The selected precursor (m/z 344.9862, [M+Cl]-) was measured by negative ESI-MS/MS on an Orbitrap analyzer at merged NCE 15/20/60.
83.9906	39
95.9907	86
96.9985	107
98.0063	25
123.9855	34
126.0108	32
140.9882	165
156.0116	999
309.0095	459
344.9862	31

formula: C13H11ClN2O3S
precursor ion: C13H11Cl2N2O3S-
groups: ester; methoxy; urea; benzene ring; thiophene; aryl chloride
smiles: c1cc(NC(=O)Nc2ccc(Cl)cc2)c(C(=O)OC)s1
